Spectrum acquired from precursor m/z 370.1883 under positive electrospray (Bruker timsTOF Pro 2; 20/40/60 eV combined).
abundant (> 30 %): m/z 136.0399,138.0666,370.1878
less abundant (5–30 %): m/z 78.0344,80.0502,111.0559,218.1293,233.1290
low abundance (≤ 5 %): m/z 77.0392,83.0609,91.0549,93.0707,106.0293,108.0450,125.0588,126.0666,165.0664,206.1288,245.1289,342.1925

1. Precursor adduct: [M+H]+
2. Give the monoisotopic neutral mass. 369.1801
3. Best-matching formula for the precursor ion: C19H24N5O3+
4. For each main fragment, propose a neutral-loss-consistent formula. 138.0666 C6H8N3O+, 136.0399 C7H6NO2+, 78.0344 C5H4N+
5. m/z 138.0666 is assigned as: C6H8N3O+
6. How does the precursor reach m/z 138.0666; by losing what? C13H16N2O2
7. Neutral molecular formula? C19H23N5O3
8. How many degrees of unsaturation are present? 11
9. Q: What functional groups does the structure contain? amide, methoxy, aniline nitrogen, pyridine, piperidine
10. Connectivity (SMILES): COc1ncccc1C(=O)NC1CC12CCN(c1nccn(C)c1=O)CC2
